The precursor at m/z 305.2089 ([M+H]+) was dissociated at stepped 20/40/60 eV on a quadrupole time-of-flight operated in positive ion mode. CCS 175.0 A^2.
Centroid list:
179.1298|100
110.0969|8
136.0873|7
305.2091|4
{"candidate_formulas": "C15H24N6O (+1.5 ppm), C14H29ClN4O (-4.5 ppm), C17H30F2S (-6.6 ppm), C19H28O3 (-7.3 ppm); 13 CHNOPSFCl formulas within 10 ppm", "formula": "C15H24N6O", "fragments": "179.1298 C9H15N4+, 136.0873 C7H10N3+, 110.0969 C7H12N+", "rdbe": "7", "groups": "tertiary amine; piperidine", "smiles": "CC(C)Cc1noc(CN2CCCC(Cn3cncn3)C2)n1"}
